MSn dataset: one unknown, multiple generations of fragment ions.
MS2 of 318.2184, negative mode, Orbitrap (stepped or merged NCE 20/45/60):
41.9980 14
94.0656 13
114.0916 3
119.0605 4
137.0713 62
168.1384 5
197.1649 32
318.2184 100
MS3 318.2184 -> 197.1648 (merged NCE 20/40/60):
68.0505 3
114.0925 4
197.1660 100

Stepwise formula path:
C18H28N3O2- -(C7H7NO)-> C11H21N2O-
1. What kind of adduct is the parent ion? [M-H]-
2. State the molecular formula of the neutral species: C18H29N3O2
3. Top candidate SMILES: CCCCNC(=O)CC1CCN(C(=O)c2[nH]c(C)cc2C)CC1
4. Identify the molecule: N-butyl-2-[1-(3,5-dimethyl-1H-pyrrole-2-carbonyl)piperidin-4-yl]acetamide
